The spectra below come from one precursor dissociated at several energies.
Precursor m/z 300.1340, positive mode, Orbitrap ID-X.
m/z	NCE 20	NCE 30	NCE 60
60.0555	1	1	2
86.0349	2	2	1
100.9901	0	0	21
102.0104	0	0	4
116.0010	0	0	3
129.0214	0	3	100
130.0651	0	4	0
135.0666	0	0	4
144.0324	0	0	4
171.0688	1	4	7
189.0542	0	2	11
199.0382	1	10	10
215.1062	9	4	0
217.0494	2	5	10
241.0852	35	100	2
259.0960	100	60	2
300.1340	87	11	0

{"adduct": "[M+H]+", "formula": "C11H18ClN7O", "class": "Pyrazines", "smiles": "CCN(c1nc(N)c(C(=O)N=C(N)N)nc1Cl)C(C)C", "name": "EIPA"}
